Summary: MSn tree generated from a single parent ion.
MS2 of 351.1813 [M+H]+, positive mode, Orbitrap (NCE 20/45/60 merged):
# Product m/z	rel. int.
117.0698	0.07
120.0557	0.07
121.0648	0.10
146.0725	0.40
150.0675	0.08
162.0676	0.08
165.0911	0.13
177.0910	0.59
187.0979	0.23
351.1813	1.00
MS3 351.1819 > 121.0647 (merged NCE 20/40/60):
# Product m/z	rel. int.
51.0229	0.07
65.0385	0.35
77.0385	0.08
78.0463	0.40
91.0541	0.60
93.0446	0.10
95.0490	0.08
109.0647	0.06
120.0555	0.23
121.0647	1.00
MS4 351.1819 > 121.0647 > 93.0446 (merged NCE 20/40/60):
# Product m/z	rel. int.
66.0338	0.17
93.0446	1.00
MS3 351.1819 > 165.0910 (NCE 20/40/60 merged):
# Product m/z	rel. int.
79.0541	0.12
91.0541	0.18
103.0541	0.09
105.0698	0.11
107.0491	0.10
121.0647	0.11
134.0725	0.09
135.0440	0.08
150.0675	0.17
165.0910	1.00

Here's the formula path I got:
C20H23N4O2+ -(C12H14N4O)-> C8H9O+
C20H23N4O2+ -(C10H10N4)-> C10H13O2+
- State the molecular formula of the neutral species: C20H22N4O2
- Translate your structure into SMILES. COc1cc2c(cc1OC)CN(c1nccn3nc(C4CC4)cc13)CC2
- Identity: 2-{2-cyclopropylpyrazolo[1,5-a]pyrazin-4-yl}-6,7-dimethoxy-1,2,3,4-tetrahydroisoquinoline
